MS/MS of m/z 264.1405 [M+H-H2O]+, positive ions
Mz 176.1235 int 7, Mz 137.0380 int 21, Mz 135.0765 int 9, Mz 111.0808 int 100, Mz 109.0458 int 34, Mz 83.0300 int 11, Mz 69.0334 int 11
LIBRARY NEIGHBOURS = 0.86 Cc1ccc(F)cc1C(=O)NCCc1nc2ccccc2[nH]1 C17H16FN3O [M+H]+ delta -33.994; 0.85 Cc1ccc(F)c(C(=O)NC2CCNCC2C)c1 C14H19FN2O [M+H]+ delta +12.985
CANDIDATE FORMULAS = C15H20FNO3 (+3.8 ppm), C10H21ClFN5O (+6.8 ppm), C18H19NO2 (+7.9 ppm), C10H18F3N5O (-9.1 ppm), C8H17F2N7O2 (+9.3 ppm); 16 CHNOPSFCl formulas within 10 ppm
FORMULA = C15H20FNO3
PRECURSOR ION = C15H19FNO2+
FRAGMENTS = 111.0808 C7H11O+, 109.0458 C7H6F+, 69.0334 C4H5O+
RDBE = 6
NAME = 3-ethyl-3-[(4-fluoro-2-methylphenyl)formamido]pentanoic acid
SMILES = CCC(CC)(CC(=O)O)NC(=O)c1ccc(F)cc1C
INSTRUMENT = Bruker timsTOF Pro 2
COLLISION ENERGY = stepped 20/40/60 eV
CCS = 156.8
